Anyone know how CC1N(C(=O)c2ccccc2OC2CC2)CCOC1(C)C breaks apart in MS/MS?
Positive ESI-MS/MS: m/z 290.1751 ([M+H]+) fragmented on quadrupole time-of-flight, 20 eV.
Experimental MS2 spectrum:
84.081 3
86.060 9
102.091 6
112.113 7
115.055 7
117.070 23
130.123 3
133.029 3
133.065 7
161.060 57
163.074 4
170.155 31
204.103 32
205.087 3
222.114 3
232.134 3
290.176 100
